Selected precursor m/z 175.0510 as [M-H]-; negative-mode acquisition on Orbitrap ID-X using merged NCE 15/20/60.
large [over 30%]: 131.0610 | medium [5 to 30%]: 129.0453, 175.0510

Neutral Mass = 176.0586
Formula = C9H8N2O2
Fragments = 131.0610 C8H7N2-; 129.0453 C8H5N2-
Smiles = O=C(O)Cc1c[nH]c2cnccc12
